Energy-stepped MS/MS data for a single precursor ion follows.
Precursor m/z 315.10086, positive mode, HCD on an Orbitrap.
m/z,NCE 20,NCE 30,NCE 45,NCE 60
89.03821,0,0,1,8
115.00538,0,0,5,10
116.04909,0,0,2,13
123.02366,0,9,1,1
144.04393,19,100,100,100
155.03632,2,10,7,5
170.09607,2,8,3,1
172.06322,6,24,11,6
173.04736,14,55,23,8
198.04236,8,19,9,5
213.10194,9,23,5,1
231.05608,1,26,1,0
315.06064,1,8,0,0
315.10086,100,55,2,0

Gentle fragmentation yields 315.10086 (C16H16ClN4O+) as the main ion, while stronger fragmentation makes 144.04393 (C9H6NO+) the main ion.
1. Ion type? [M+H]+
2. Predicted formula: C16H15ClN4O
3. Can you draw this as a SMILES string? O=C(c1cc2ccccc2[nH]1)N1CC(Cn2cc(Cl)cn2)C1
